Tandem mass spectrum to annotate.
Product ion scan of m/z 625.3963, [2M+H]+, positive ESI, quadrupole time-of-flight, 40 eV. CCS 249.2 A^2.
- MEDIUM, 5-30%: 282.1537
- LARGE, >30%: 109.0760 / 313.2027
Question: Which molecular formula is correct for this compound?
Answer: C18H24N4O
Question: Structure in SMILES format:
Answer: CCn1nccc1CNCC1CC(=O)N(C)C1c1ccccc1
